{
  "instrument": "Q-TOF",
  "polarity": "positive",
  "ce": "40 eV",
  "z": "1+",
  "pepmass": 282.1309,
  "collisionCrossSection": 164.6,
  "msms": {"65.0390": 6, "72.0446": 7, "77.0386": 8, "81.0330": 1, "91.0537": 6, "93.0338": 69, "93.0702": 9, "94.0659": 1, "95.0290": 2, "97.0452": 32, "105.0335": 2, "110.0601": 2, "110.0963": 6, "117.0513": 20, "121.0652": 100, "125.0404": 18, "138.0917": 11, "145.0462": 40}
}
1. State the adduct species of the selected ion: [M+H-H2O]+
2. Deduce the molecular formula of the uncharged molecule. C15H19F2NO3
3. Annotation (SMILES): O=C(O)C1C2CCC(C2)C1NC(=O)C1C2CCC(F)(F)C21
